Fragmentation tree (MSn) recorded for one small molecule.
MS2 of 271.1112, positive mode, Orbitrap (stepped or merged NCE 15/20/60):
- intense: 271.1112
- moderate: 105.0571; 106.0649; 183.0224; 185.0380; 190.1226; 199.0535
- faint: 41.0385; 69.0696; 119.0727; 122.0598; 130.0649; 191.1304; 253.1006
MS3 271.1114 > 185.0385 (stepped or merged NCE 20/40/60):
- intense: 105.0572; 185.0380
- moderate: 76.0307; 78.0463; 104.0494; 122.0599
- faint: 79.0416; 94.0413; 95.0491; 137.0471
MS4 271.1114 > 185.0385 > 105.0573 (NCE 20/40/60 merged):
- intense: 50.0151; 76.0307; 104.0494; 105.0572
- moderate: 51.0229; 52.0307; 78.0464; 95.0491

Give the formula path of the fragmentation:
C12H19N2O3S+ -(C5H10O)-> C7H9N2O2S+ -(H2NO2S)-> C7H7N+
1. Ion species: [M+H]+
2. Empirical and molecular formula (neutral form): C12H18N2O3S
3. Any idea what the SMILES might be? C1CN(c2ccc(S(N)(=O)=O)cc2)CCC1CO
